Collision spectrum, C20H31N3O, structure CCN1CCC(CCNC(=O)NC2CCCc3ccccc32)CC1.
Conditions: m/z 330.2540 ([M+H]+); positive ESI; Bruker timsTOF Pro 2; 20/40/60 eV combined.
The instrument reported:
"ProductMz","I","annotation"
"91.0553","219","C7H7+"
"112.1128","45","C7H14N+"
"115.0548","21","C9H7+"
"116.0628","56","C9H8+"
"129.0707","53","C10H9+"
"131.0865","805","C10H11+"
"140.1442","385","C9H18N+"
"157.1704","58","C9H21N2+"
"183.1499","523","C10H19N2O+"
"200.1762","297","C10H22N3O+"
"330.2545","1000","C20H32N3O+"
Collision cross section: 178.6
